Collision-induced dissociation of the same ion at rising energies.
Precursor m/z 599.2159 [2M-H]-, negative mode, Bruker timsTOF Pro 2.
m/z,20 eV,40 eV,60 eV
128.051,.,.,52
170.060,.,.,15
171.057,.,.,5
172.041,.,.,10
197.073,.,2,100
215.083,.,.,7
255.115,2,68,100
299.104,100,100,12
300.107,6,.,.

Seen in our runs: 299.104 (C16H15N2O4-) tops the low-energy scan, 255.115 (C15H15N2O2-) tops the high-energy scan.
1. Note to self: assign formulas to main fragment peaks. 299.104 C16H15N2O4-, 255.115 C15H15N2O2-, 197.073 C12H9N2O-, 170.060 C11H8NO-, 128.051 C9H6N-
2. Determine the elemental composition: C16H16N2O4
3. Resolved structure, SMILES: O=C(O)CC1COCCN1C(=O)c1ccc2ncccc2c1
